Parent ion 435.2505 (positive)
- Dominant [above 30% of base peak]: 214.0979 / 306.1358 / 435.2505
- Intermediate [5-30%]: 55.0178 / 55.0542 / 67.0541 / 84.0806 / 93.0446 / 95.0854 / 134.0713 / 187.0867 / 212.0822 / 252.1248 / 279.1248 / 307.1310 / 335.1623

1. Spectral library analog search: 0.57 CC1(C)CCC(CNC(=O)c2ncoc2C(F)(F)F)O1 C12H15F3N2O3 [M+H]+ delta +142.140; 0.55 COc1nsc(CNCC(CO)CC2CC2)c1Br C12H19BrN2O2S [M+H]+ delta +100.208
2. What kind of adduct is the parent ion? [M+H]+
3. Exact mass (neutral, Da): 434.2430
4. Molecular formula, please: C24H30N6O2
5. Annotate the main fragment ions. 306.1358 C17H16N5O+; 214.0979 C12H12N3O+; 212.0822 C12H10N3O+
6. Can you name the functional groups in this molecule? amide, alcohol, aniline nitrogen, benzene ring, piperidine, pyrazole, pyrimidine
7. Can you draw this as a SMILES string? c1(Nc2cccc(NC(=O)C=C)c2)cc(N2CCCCC2CCO)nc2c(CC)cnn12
8. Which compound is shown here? CDK12-IN-E9
9. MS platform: Orbitrap ID-X
10. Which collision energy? NCE 20/60 merged
